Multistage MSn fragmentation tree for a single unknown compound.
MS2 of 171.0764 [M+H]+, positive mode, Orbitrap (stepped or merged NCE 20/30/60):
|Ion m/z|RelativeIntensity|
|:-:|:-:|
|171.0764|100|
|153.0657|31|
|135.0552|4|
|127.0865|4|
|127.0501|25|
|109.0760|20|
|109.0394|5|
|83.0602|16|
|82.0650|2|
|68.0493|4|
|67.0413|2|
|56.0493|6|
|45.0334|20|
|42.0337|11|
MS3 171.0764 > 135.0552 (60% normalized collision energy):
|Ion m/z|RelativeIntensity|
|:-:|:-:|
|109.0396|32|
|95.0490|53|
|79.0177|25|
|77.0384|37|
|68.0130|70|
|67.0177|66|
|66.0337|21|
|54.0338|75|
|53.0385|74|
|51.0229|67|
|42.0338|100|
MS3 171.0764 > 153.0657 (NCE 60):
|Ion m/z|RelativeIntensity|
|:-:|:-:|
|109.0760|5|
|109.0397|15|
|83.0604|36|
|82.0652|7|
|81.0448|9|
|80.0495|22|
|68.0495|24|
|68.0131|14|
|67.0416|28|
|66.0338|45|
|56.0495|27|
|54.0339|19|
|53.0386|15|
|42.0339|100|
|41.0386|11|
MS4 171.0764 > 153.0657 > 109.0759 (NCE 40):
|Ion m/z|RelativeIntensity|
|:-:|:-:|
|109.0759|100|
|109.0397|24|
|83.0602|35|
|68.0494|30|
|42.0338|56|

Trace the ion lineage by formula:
C7H11N2O3+ -(H4O2)-> C7H7N2O+
C7H11N2O3+ -(H2O)-> C7H9N2O2+ -(CO2)-> C6H9N2+
MolecularFormula: C7H10N2O3
SMILES: Cc1c(C(=O)O)cnn1CCO
